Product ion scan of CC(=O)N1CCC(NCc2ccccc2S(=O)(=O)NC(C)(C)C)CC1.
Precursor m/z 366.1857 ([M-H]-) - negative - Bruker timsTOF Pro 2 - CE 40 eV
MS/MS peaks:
63.9632 21 O2S-
92.0507 40 C6H6N-
118.0288 39
120.0118 28 C3H6NO2S-
132.0819 132 C9H10N-
136.0434 283 C4H10NO2S-
150.0017 266 C7H4NOS-
156.0126 208 C6H6NO2S-
168.0125 182 C7H6NO2S-
196.0437 64 C9H10NO2S-
212.0753 891 C10H14NO2S-
259.0919 26
295.1121 40 C14H19N2O3S-
310.1244 100 C14H20N3O3S-
324.1753 48 C16H26N3O2S-
350.1573 23 C17H24N3O3S-
366.1867 999 C18H28N3O3S-
CCS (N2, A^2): 188.2
